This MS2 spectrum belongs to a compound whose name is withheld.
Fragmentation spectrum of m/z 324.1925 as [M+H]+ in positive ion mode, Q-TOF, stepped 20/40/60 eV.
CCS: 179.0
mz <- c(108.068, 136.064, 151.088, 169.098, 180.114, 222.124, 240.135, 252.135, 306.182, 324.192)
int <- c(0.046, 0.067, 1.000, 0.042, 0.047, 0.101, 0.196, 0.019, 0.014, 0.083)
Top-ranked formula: C16H25N3O4. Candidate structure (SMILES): CC(C)c1cc(C(=O)N(CCC(=O)O)C2CCOCC2)nn1C. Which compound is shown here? 3-{1-[1-methyl-5-(propan-2-yl)-1H-pyrazol-3-yl]-N-(oxan-4-yl)formamido}propanoic acid.
